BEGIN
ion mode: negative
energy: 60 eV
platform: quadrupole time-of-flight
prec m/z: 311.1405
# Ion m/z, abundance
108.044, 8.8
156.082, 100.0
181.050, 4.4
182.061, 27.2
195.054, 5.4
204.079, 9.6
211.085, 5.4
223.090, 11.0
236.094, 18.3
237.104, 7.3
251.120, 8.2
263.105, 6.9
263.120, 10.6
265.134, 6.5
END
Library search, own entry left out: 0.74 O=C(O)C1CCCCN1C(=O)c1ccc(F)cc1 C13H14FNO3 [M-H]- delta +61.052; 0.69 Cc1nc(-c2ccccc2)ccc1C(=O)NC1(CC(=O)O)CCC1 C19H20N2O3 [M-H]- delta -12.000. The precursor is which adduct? [M-H]-. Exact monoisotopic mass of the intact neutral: 312.1474. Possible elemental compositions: C18H20N2O3 (+1.2 ppm), C16H22F2N2S (+1.9 ppm), C17H25ClO3 (-4.6 ppm), C9H25N6O2PS (-6.3 ppm), C14H16N8O (+9.8 ppm); 37 CHNOPSFCl formulas within 10 ppm. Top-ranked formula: C18H20N2O3. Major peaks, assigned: 265.134 C17H17N2O-; 263.120 C17H15N2O-; 251.120 C16H15N2O-; 237.104 C15H13N2O-; 236.094 C15H12N2O-; 182.061 C12H8NO-; 156.082 C11H10N-; 108.044 C6H6NO-. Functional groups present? carboxylic acid, amide, benzene ring, pyridine, piperidine. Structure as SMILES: Cc1ccc2nc(C)c(C(=O)N3CCCCC3C(=O)O)cc2c1.
